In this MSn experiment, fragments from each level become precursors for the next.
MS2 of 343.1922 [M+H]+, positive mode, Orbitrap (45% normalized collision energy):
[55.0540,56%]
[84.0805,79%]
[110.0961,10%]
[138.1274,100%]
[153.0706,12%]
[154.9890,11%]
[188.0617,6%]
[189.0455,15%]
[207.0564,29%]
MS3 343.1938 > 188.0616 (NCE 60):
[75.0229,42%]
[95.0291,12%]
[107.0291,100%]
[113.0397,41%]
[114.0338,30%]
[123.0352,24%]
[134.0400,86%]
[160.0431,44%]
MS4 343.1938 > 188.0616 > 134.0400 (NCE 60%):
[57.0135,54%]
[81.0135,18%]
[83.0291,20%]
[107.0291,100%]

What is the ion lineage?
C19H24FN4O+ -(C9H17NO)-> C10H7FN3+ -(C2H2N2)-> C8H5FN+
Formula: C19H23FN4O
Smiles: O=C(NC1CCN(CC2CC2)CC1)c1ccn(-c2ccc(F)cc2)n1
